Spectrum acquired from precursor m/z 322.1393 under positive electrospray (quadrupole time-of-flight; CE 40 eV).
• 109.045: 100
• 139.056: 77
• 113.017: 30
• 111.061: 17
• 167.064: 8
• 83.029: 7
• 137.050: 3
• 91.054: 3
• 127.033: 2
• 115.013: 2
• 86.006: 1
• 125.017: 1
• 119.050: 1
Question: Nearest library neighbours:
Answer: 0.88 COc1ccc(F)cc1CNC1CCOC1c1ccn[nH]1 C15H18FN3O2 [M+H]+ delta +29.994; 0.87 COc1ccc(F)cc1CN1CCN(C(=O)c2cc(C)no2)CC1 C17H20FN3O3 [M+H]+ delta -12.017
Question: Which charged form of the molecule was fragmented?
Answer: [M+H]+
Question: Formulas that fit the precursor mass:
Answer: C15H19N3O5 (-1.4 ppm), C16H20FN3OS (+2.8 ppm), C12H20FN3O6 (-5.0 ppm), C13H24NO6P (-6.5 ppm), C9H17F2N9S (+7.6 ppm); 42 CHNOPSFCl formulas within 10 ppm
Question: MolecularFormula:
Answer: C16H20FN3OS
Question: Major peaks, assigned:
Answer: 139.056 C8H8FO+, 113.017 C4H5N2S+, 109.045 C7H6F+
Question: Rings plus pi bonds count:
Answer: 8
Question: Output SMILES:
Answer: COc1ccc(F)cc1CNC1CCN(c2nccs2)CC1
